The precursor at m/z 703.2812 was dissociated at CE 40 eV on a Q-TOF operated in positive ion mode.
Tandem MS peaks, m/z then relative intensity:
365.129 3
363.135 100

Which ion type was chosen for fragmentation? [2M+Na]+
Formula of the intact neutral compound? C16H24N2O4S
Assign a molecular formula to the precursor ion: C32H48N4NaO8S2+
